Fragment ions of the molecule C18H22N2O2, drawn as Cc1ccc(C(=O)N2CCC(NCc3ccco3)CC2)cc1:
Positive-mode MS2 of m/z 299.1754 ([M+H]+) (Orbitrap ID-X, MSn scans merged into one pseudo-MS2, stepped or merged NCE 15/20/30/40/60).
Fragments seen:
abundant [over 30%]: 81.033 [C5H5O+]
less abundant [5 to 30%]: 53.038 [C4H5+], 65.039 [C5H5+], 91.054 [C7H7+], 119.049 [C8H7O+], 202.123 [C13H16NO+], 212.082, 299.176 [C18H23N2O2+]
